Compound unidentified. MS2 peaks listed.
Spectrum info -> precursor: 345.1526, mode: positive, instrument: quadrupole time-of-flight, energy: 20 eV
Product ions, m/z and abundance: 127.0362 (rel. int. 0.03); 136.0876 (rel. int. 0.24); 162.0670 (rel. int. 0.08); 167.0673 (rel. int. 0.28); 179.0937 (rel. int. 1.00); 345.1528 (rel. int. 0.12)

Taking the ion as [M+H]+, the neutral mass is 345.1526 - 1.0073 = 344.1453 Da.
At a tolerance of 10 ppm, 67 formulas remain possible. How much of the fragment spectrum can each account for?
C13H24N6OS2 +0.1 ppm, 100%
C13H16N10O2 -1.3 ppm, 98%
C18H18F2N4O +1.3 ppm, 100%
C15H19F3N4O2 -2.0 ppm, 100%
Tie-break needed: C18H18F2N4O = C13H24N6OS2 on fragment coverage. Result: C18H18F2N4O (+1.3 ppm, RDBE 11).
Product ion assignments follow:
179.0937 C8H11N4O+, loss of C10H8F2
167.0673 C10H9F2+, loss of C8H10N4O
162.0670 C8H8N3O+, loss of C10H11F2N
Interpreted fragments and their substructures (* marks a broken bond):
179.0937 *NC(=O)Nc1ccc(C2CC2)nn1
167.0673 *C1(c2c(F)cccc2F)CCC1
162.0670 *C(=O)Nc1ccc(C2CC2)nn1
The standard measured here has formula C18H18F2N4O and structure O=C(Nc1ccc(C2CC2)nn1)NC1(c2c(F)cccc2F)CCC1.
